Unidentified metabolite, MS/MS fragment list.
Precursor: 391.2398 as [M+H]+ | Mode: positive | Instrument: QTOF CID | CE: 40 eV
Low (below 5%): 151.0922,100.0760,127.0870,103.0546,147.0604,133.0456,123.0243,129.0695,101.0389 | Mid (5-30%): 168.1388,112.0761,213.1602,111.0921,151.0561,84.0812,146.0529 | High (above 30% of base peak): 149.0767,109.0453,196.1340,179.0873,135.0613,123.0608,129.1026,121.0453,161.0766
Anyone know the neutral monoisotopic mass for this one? 390.2319. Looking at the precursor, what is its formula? C22H32FN2O3+. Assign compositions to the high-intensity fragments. 179.0873 C11H12FO+, 161.0766 C11H10F+, 149.0767 C10H10F+, 135.0613 C9H8F+, 129.1026 C6H13N2O+, 123.0608 C8H8F+, 121.0453 C8H6F+, 109.0453 C7H6F+. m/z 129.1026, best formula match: C6H13N2O+. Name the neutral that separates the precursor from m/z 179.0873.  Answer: C11H20N2O2. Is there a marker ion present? 109.0453 = fluorobenzyl. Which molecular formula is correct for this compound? C22H31FN2O3. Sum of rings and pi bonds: 8. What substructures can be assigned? amide; benzene ring; piperidine; aryl fluoride. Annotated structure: CC(C)(C)C(=O)N1CCCC(C(=O)NC2(c3ccc(F)cc3)CCOCC2)C1.
